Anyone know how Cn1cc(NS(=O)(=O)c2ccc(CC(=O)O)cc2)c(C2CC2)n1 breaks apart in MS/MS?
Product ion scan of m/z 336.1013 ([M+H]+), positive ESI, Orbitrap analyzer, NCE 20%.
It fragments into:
- High [over 30%]: 336.101 [C15H18N3O4S+]
- Mid [5 to 30%]: 109.076 [C6H9N2+],119.060 [C7H7N2+],136.086 [C7H10N3+],137.094 [C7H11N3+]
- Low [up to 5%]: 68.049,197.974
